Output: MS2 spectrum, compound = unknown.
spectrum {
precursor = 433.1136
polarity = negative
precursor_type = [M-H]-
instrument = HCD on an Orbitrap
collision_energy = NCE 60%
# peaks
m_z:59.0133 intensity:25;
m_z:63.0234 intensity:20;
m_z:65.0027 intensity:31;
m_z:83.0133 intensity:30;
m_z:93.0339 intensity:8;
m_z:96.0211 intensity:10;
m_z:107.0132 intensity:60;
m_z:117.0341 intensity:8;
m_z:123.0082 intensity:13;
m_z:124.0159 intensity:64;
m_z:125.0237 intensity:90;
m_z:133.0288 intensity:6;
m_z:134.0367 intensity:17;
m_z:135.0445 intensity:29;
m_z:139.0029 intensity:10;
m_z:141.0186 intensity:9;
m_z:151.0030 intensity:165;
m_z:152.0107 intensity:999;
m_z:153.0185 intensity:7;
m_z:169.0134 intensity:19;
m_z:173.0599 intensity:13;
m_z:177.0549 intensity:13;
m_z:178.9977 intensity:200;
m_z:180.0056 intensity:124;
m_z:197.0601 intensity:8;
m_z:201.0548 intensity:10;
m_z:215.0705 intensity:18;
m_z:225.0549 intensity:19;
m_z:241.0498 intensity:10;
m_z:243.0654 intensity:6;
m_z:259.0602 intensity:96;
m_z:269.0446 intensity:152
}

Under [M-H]-, neutral M equals 433.1136 + 1.0073 = 434.1209 Da.
Searched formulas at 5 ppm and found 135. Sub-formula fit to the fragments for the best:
C13H17F3N10O2S 0.0 ppm, 100%
C15H15FN10O5 -0.5 ppm, 100%
C21H22O10 -1.0 ppm, 100%
C17H18F4N4O5 -1.1 ppm, 100%
C14H21F2N8O2PS -1.2 ppm, 93%
Coverage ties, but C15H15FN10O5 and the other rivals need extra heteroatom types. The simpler C21H22O10 is right (-1.0 ppm; RDBE 11).
Fragment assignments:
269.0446 C15H9O5-, loss of C6H12O5
180.0056 C8H4O5-, loss of C13H17O5
178.9977 C8H3O5-, loss of C13H18O5
152.0107 C7H4O4-, loss of C14H17O6
151.0030 C7H3O4-, loss of C14H18O6
Record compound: Isoengeletin [C21H22O10] CC1OC(OC2C(=O)c3c(O)cc(O)cc3OC2c2ccc(O)cc2)C(O)C(O)C1O
Likely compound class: Flavonoids / Flavonoid glycosides
Which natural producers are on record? Vitis vinifera, Smilax glabra, Smilax china, among others
